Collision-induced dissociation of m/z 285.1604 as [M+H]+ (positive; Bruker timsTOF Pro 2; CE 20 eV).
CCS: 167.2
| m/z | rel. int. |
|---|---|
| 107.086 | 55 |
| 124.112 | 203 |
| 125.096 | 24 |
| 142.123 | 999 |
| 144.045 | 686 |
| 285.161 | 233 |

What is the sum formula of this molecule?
C17H20N2O2
Assigned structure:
O=C(NC1C2CCC(C2)C1CO)c1c[nH]c2ccccc12
